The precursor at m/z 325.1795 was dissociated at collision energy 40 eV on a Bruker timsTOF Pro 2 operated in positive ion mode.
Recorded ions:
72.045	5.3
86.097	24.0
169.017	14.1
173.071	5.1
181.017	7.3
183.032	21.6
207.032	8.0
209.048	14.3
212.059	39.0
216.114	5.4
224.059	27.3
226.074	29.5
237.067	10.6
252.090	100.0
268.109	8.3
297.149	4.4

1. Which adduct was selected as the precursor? [M+H]+
2. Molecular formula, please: C16H25ClN4O
3. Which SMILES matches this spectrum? CCN(CC)C1CCN(c2ncc(C(=O)N(C)C)cc2Cl)C1
